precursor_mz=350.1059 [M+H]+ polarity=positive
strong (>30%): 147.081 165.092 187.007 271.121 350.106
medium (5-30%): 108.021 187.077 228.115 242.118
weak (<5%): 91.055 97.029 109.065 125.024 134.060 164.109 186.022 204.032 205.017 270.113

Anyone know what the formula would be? C17H19NO5S. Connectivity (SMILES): COc1ccc(C2(NC(=O)c3ccc(CS(C)(=O)=O)o3)CC2)cc1. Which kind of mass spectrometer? Bruker timsTOF Pro 2. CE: 20 eV. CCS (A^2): 183.0.
